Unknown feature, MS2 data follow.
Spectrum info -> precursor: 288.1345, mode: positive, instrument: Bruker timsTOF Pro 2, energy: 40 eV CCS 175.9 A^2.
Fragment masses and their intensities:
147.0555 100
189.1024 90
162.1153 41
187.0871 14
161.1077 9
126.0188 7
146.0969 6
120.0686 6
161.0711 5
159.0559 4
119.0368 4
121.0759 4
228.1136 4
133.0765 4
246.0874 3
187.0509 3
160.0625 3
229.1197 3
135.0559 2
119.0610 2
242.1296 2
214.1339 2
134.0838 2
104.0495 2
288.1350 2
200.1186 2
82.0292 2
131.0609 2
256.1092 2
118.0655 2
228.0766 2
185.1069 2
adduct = [M+H]+
formula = C15H17N3O3
smiles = O=C(Nc1cccc(N2CCCC2)c1)c1cc(CO)on1
